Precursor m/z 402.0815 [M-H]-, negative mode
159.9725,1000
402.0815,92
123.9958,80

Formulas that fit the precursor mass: C17H23Cl2N3O2S (-0.1 ppm), C17H16F3NO7 (+2.2 ppm), C14H21Cl2F2N3O4 (+2.6 ppm), C17H18N5O3PS (+4.9 ppm); 95 CHNOPSFCl formulas within 5 ppm
Which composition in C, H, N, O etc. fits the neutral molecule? C17H23Cl2N3O2S
Interpreted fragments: 159.9725 C6H4Cl2N-, 123.9958 C6H3ClN-
Top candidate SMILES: O=C(NCC1(N2CCOCC2)CCSCC1)Nc1ccc(Cl)c(Cl)c1
Which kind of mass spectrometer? Orbitrap ID-X, MSn scans merged into one pseudo-MS2
Which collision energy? merged NCE 20/30/40/60
